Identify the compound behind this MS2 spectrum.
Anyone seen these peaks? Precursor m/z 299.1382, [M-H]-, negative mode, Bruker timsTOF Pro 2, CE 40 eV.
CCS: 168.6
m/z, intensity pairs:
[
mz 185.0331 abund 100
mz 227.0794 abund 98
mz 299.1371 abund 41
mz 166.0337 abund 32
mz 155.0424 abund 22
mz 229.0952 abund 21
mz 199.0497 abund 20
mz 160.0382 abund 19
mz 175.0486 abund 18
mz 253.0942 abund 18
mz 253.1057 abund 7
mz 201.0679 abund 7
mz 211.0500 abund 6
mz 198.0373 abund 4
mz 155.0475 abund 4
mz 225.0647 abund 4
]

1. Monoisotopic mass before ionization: 300.1449
2. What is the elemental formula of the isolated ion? C15H18F3N2O-
3. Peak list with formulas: 229.0952 C11H12F3N2-, 227.0794 C11H10F3N2-, 199.0497 C9H6F3N2-, 185.0331 C8H4F3N2-, 175.0486 C7H6F3N2-, 166.0337 C8H4F2N2-, 160.0382 C7H5F3N-, 155.0424 C7H5F2N2-
4. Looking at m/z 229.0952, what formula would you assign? C11H12F3N2-
5. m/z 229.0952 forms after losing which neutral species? C4H6O
6. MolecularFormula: C15H19F3N2O
7. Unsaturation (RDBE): 6
8. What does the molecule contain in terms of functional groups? amide; aniline nitrogen; benzene ring; pyrrolidine; trifluoromethyl
9. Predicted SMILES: CC(C)C(=O)Nc1cc(C(F)(F)F)ccc1N1CCCC1
